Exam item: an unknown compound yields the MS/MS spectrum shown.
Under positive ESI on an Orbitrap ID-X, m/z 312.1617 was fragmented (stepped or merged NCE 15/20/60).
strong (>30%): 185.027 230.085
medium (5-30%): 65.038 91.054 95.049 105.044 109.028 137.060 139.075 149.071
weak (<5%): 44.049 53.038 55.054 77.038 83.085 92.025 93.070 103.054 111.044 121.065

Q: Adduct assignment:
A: [M+H]+
Q: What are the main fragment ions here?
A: 230.085 C10H16NO3S+, 185.027 C8H9O3S+, 91.054 C7H7+
Q: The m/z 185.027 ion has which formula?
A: C8H9O3S+
Q: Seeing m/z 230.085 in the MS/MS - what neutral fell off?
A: C6H10
Q: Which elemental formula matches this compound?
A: C16H25NO3S
Q: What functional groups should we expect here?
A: sulfonamide; benzene ring
Q: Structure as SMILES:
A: c1cc(OCC)ccc1S(=O)(=O)N(CC)C1CCCCC1
